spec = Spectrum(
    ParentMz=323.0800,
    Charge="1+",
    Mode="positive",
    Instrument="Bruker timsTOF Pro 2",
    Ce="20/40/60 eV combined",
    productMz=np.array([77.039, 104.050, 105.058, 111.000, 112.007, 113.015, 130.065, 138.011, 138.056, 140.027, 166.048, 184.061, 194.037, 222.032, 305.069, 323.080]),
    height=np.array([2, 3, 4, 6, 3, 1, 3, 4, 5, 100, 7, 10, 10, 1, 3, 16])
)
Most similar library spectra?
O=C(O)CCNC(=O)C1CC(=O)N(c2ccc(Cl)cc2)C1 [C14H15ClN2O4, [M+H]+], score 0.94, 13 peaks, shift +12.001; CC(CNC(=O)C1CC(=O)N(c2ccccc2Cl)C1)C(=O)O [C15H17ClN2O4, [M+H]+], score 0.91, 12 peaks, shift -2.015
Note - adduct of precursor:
[M+H]+
Empirical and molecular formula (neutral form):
C15H15ClN2O4
Anyone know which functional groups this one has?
carboxylic acid; amide; lactam; benzene ring; aryl chloride
Compound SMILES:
Clc1ccc(N2CC(C(=O)NC3(C(=O)O)CC3)CC2=O)cc1
